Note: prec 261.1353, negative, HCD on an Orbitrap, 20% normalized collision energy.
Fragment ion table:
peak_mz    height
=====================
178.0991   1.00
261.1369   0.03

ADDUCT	[M-H]-
FORMULA	C13H18N4O2
FRAGMENTS	178.0991 C9H12N3O-
GROUPS	amide, urea, pyridine
SMILES	CCN(C(C)=O)c1ccc(NC(=O)NC2CC2)cn1
